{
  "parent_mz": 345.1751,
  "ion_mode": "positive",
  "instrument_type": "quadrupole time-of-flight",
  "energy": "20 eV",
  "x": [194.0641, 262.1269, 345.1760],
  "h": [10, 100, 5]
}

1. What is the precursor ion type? [M+H]+
2. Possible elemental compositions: C18H30ClO2P (+1.8 ppm), C18H24N4OS (+2.2 ppm), C17H29ClN2OS (-3.2 ppm), C20H22F2N2O (-6.4 ppm), C15H20N8O2 (-9.0 ppm); 50 CHNOPSFCl formulas within 10 ppm
3. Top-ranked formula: C18H24N4OS
4. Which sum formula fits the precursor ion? C18H25N4OS+
5. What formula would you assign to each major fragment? 262.1269 C15H20NOS+; 194.0641 C10H12NOS+
6. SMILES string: Cc1ccc(SC2CCCC2)c(C(=O)NCCn2cnnc2C)c1
